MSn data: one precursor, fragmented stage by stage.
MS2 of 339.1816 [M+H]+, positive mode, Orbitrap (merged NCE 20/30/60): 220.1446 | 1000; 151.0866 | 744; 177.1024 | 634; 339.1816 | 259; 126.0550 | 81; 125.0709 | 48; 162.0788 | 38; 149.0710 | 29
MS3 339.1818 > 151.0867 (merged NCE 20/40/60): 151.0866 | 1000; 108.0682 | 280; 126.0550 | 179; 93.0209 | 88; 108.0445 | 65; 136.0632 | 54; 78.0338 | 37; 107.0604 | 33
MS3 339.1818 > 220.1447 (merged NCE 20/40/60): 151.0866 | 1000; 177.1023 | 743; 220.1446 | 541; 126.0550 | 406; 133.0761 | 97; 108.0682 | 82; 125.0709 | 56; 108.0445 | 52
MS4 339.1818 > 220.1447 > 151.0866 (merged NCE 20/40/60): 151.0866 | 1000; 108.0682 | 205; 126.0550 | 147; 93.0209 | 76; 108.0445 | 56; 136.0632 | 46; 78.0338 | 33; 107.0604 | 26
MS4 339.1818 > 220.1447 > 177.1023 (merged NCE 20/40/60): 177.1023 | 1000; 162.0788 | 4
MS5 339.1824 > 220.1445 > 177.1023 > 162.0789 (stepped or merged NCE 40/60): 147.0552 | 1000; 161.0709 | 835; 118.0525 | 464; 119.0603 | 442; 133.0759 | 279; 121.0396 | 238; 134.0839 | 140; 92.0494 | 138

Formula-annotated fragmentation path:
C19H23N4O2+ -(C11H12N2O)-> C8H11N2O+
C19H23N4O2+ -(C7H5NO)-> C12H18N3O+ -(C4H7N)-> C8H11N2O+
C19H23N4O2+ -(C7H5NO)-> C12H18N3O+ -(C2H5N)-> C10H13N2O+ -(CH3)-> C9H10N2O+
formula: C19H22N4O2
name: 2-{1-[4-(4-methoxypyridin-2-yl)piperazin-1-yl]ethyl}-1,3-benzoxazole
smiles: o1c(C(C)N2CCN(c3cc(OC)ccn3)CC2)nc2ccccc12
